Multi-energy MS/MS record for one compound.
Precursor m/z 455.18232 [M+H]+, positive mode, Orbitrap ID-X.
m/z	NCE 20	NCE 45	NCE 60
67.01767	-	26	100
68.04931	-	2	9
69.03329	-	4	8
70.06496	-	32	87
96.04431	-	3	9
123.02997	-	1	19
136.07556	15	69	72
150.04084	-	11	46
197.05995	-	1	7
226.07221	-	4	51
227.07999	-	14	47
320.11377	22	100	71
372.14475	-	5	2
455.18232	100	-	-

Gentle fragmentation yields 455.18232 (C25H23N6O3+) as the main ion, while stronger fragmentation makes 67.01767 (C4H3O+) the main ion.
1. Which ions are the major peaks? 320.11377 C17H14N5O2+, 226.07221 C11H8N5O+, 150.04084 C5H4N5O+, 136.07556 C8H10NO+, 70.06496 C4H8N+, 67.01767 C4H3O+
2. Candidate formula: C25H22N6O3
3. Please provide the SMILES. CC#CC(=O)N1CCC(n2c(=O)n(-c3ccc(Oc4ccccc4)cc3)c3c(N)ncnc32)C1
4. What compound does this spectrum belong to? Tirabrutinib
